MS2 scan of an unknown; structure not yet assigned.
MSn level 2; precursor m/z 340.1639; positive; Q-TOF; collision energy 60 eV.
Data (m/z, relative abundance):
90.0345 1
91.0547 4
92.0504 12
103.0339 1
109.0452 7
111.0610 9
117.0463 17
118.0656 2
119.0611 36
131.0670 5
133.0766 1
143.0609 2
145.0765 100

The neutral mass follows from [M+H]+ as 340.1639 - 1.0073 = 339.1566 Da.
Mass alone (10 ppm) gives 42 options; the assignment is C17H20F3N3O, error +2.3 ppm, RDBE 8.
Identify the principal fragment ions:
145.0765 C9H9N2+, loss of C8H12F3NO
131.0670 C7H9F2+, loss of C10H12FN3O
111.0610 C7H8F+, loss of C10H13F2N3O
109.0452 C7H6F+, loss of C10H15F2N3O
91.0547 C7H7+, loss of C10H14F3N3O
Candidate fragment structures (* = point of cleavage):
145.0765 *Cc1cn2c(C)cccc2n1
Record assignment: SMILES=Cc1cccc2nc(CNC(=O)C3CCCC(C(F)(F)F)C3)cn12; formula=C17H20F3N3O
